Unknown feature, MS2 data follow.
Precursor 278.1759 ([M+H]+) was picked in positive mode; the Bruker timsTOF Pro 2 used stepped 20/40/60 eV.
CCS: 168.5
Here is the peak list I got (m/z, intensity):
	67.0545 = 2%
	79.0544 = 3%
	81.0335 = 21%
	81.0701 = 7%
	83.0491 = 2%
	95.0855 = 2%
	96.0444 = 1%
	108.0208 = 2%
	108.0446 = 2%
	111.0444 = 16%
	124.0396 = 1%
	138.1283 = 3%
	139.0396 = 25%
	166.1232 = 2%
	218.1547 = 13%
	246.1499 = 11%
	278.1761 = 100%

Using [M+H]+, the arithmetic 278.1759 - 1.0073 gives 277.1686 Da for M.
Candidates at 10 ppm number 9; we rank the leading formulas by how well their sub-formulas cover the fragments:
C16H23NO3 +3.0 ppm, 100%
C9H20FN7O2 +8.6 ppm, 64%
C10H24N5O2P +6.7 ppm, 63%
C9H23N7OS +0.5 ppm, 46%
C16H23NO3 is favoured by the fragmentation data (+3.0 ppm; RDBE 6).
Product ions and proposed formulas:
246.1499 C15H20NO2+, loss of methanol (CH4O)
218.1547 C14H20NO+, loss of C2H4O2
139.0396 C7H7O3+, loss of C9H17N
138.1283 C9H16N+, loss of C7H8O3
111.0444 C6H7O2+, loss of C10H17NO
81.0701 C6H9+, loss of C10H15NO3
81.0335 C5H5O+, loss of C11H19NO2
Cleavage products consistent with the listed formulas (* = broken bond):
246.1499 *Cc1ccc(C(=O)N2CCC3(CCCCC3)C2)o1
139.0396 *C(=O)c1ccc(COC)o1
138.1283 *N1CCC2(CCCCC2)C1
111.0444 *c1ccc(COC)o1
Everything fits 2-[5-(methoxymethyl)furan-2-carbonyl]-2-azaspiro[4.5]decane, C16H23NO3, SMILES COCc1ccc(C(=O)N2CCC3(CCCCC3)C2)o1.
